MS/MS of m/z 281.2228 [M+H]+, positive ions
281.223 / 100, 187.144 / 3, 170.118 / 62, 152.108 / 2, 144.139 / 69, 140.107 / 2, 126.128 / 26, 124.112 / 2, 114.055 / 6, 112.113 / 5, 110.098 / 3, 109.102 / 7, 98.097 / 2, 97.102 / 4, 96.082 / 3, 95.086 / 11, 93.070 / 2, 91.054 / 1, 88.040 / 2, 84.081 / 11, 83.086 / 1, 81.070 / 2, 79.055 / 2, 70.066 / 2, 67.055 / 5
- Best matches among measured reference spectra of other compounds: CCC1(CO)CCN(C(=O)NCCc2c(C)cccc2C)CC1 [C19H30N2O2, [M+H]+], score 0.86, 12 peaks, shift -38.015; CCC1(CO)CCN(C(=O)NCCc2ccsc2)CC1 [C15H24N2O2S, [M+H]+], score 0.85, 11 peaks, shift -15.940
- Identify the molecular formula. C16H28N2O2
- Label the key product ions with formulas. 170.118 C9H16NO2+; 144.139 C8H18NO+; 126.128 C8H16N+; 95.086 C7H11+; 84.081 C5H10N+
- Name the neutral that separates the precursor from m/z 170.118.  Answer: C7H13N
- Structure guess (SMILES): CCC1(CO)CCN(C(=O)NCC2=CCCCC2)CC1
- MS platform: Bruker timsTOF Pro 2
- Which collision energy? 20/40/60 eV combined
- Collision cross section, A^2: 172.4
